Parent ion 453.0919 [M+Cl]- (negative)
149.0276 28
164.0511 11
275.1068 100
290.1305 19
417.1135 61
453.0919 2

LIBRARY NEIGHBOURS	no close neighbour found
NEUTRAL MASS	418.1208
FORMULA	C20H20ClFN4O3
FRAGMENTS	417.1135 C20H19ClFN4O3-, 290.1305 C15H17FN3O2-
SMILES	COc1ccc(F)c2[nH]c(C(=O)NC3CCN(C(=O)c4cc(Cl)c[nH]4)CC3)cc12
INSTRUMENT	Orbitrap ID-X
COLLISION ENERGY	stepped or merged NCE 15/20/60
